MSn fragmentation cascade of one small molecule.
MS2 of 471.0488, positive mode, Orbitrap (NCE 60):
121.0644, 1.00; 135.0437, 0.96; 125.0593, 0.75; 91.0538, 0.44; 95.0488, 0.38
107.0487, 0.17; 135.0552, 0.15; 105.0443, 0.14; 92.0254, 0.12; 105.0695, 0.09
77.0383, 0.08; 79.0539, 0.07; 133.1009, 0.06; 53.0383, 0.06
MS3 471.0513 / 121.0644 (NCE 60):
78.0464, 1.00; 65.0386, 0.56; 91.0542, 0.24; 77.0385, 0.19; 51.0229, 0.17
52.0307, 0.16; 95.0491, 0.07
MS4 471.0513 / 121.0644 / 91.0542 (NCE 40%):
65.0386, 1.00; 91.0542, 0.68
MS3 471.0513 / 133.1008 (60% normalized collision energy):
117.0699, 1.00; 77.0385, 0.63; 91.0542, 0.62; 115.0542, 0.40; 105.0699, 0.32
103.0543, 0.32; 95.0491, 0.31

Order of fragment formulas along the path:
C22H19N2O4S3+, minus C14H10N2O3S3 gives C8H9O+, minus CH2O gives C7H7+
Adduct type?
[M+H]+
Elemental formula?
C22H18N2O4S3
Compound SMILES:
COc1cccc(C(=O)CSc2nsc(SCC(=O)c3cccc(OC)c3)c2C#N)c1
